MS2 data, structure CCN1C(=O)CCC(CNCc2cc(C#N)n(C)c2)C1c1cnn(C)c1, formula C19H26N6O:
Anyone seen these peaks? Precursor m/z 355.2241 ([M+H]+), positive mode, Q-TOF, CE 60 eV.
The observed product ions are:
strong [>30%]	119.0604 [C7H7N2+]; 121.0770 [C7H9N2+]
medium [5-30%]	77.0398 [C6H5+]; 80.0498 [C5H6N+]; 92.0505 [C6H6N+]; 94.0652 [C6H8N+]; 117.0454 [C7H5N2+]; 118.0512 [C7H6N2+]; 135.0702 [C8H9NO+]; 135.0902
